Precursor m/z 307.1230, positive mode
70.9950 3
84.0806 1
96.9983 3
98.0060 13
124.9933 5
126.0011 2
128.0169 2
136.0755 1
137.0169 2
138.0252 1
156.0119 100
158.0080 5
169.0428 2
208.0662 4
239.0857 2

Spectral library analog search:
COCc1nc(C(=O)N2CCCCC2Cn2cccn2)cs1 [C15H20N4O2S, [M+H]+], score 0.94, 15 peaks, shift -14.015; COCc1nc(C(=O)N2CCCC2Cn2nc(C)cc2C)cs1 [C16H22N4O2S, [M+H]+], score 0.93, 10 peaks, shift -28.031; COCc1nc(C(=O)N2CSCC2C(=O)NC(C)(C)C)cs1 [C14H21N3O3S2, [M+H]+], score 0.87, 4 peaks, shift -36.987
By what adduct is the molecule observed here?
[M+H]+
Which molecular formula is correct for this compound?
C14H18N4O2S
Interpreted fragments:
208.0662 C10H12N2OS+, 156.0119 C6H6NO2S+, 98.0060 C4H4NS+, 96.9983 C4H3NS+
The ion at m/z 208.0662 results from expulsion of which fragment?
C4H7N2O
Equivalents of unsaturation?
8
Can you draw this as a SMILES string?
COCc1nc(C(=O)N2CCCC2Cn2cccn2)cs1
What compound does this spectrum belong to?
2-(methoxymethyl)-4-{2-[(1H-pyrazol-1-yl)methyl]pyrrolidine-1-carbonyl}-1,3-thiazole
Instrument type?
Bruker timsTOF Pro 2
Which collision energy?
60 eV
CCS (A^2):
171.3
